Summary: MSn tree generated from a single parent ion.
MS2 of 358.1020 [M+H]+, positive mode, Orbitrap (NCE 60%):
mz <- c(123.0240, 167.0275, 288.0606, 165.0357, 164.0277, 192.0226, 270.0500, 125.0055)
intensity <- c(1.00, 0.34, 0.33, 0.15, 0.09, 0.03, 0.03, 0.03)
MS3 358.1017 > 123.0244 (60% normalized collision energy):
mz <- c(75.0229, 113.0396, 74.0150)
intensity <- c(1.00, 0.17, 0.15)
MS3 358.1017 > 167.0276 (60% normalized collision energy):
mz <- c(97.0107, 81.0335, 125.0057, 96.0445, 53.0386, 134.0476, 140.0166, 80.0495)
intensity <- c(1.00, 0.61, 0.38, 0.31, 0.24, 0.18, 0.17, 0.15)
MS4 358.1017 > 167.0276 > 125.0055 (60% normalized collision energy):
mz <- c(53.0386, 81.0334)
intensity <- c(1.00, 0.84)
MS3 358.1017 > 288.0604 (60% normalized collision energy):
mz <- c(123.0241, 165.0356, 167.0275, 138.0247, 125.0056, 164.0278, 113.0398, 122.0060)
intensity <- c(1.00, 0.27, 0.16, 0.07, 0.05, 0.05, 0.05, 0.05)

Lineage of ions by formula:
C18H17FN3O2S+ -(C11H13N3OS)-> C7H4FO+
C18H17FN3O2S+ -(C4H6O)-> C14H11FN3OS+
- Which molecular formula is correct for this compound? C18H16FN3O2S
- Identify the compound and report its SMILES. CCCC(=O)Nc1nc2ccc(NC(=O)c3ccccc3F)cc2s1
- What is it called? N-[2-(butyrylamino)-1,3-benzothiazol-6-yl]-2-fluorobenzamide
